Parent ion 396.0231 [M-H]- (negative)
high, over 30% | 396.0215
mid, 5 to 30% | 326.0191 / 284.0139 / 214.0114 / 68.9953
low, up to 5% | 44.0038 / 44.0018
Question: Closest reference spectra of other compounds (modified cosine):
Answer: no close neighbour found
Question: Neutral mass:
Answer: 397.0304
Question: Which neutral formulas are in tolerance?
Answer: C16H10ClF6NO2 (-0.1 ppm), C10H12ClF4N3O7 (+1.0 ppm), C15H12ClN3O8 (-2.3 ppm), C14H4FN9O5 (-3.9 ppm); 103 CHNOPSFCl formulas within 5 ppm
Question: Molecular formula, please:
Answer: C16H10ClF6NO2
Question: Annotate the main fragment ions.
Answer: 326.0191 C15H8ClF3NO2-, 68.9953 CF3-
Question: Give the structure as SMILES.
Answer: FC(F)(F)C(O)(c1ccc(NC(=O)c2ccccc2Cl)cc1)C(F)(F)F
Question: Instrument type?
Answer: Orbitrap ID-X
Question: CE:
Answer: merged NCE 20/45/60
